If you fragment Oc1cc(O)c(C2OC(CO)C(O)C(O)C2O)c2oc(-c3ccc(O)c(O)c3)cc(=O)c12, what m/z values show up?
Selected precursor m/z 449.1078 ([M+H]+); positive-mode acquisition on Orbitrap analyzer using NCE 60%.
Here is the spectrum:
339.087  14 | 329.067  58 C17H13O7+ | 325.072  7 C18H13O6+ | 313.072  30 C17H13O6+ | 311.056  16 C17H11O6+ | 300.064  85 C16H12O6+ | 299.056  100 C16H11O6+ | 272.069  16 C15H12O5+ | 271.061  8 C15H11O5+ | 259.060  9 C14H11O5+ | 229.050  8 | 217.050  9 | 165.018  10 | 137.023  53 | 135.044  8 C8H7O2+ | 79.018  8 C5H3O+
